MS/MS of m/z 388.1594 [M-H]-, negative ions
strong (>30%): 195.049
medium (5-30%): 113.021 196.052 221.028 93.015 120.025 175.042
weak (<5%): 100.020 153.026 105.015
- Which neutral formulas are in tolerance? C19H21F2N5O2 (+0.9 ppm), C15H26F3NO7 (+1.4 ppm), C22H20FN5O (+3.8 ppm), C11H29Cl2N9S (+5.9 ppm), C12H26F3N7S2 (+6.1 ppm); 85 CHNOPSFCl formulas within 10 ppm
- Based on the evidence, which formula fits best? C19H21F2N5O2
- State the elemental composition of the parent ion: C19H20F2N5O2-
- Major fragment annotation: 221.028 C9H3F2N4O-; 195.049 C8H5F2N4-; 175.042 C8H4FN4-; 113.021 C6H3F2-; 93.015 C6H2F-
- Functional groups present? amide, lactam, benzene ring, aryl fluoride
- Structure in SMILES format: O=C(Nc1nc(-c2c(F)cccc2F)n[nH]1)C1CC(=O)N(C2CCCCC2)C1
- Instrument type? Bruker timsTOF Pro 2
- CE: 60 eV
- Collision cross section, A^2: 202.9
